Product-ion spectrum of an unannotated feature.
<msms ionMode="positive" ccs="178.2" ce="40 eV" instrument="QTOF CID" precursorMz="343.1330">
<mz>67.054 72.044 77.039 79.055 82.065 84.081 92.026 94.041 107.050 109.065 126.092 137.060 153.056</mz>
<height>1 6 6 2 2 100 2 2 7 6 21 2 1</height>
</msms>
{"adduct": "[M+H]+", "neutral_mass": "342.1249", "diagnostic_ions": "84.081 = tetrahydropyridinium (piperidine type), 77.039 = phenyl", "formula": "C15H22N2O5S", "smiles": "COc1ccc(OC)c(S(=O)(=O)NC2CCN(C(C)=O)CC2)c1", "name": "N-(1-acetylpiperidin-4-yl)-2,5-dimethoxybenzene-1-sulfonamide"}
